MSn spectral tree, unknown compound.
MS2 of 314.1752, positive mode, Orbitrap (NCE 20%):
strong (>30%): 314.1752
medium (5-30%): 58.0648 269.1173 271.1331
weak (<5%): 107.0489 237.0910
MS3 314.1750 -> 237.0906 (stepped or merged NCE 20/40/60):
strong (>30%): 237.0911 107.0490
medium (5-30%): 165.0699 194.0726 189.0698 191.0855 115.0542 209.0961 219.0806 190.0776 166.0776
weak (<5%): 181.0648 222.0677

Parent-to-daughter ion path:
C19H24NO3+ -(C3H11NO)-> C16H13O2+
Q: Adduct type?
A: [M]+
Q: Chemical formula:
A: C19H24NO3+
Q: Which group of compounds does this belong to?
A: Organoheterocyclic compounds > Isoquinolines and derivatives
Q: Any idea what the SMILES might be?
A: COc1cc2c(cc1O)C(Cc1ccc(O)cc1)[N+](C)(C)CC2
Q: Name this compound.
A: Magnocurarine
Q: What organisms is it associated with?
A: Lindera megaphylla, Lindera angustifolia
